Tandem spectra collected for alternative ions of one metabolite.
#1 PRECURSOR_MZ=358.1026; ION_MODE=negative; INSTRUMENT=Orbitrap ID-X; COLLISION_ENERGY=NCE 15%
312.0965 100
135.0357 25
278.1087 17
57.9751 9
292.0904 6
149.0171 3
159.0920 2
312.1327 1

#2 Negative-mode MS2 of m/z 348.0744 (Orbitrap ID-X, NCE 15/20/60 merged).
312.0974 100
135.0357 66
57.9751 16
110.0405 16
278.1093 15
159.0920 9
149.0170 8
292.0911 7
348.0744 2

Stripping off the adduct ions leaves 313.1044 from 358.1026 as [M+HCOO]-; 313.1050 from 348.0744 as [M+Cl]-.
Based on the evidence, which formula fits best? C17H16FN3S
Fragment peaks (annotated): from the [M+HCOO]- precursor, 312.0965 C17H15FN3S-; 292.0904 C17H14N3S-; 57.9751 CNS-
Canonical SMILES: Fc1ccccc1NC(=S)NCCc1c[nH]c2ccccc12
